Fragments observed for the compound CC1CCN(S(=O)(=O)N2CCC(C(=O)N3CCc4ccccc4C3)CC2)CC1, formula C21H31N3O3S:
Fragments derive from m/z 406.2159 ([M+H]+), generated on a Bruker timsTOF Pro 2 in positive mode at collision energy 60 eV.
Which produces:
30-100%: [82.065 [C5H8N+]]
5-30%: [134.097 [C9H12N+], 132.081 [C9H10N+], 80.050 [C5H6N+], 84.081 [C5H10N+]]
0-5%: [105.070 [C8H9+], 117.070 [C9H9+], 98.097 [C6H12N+], 67.042 [C4H5N+], 130.066 [C9H8N+], 279.117 [C14H19N2O2S+]]
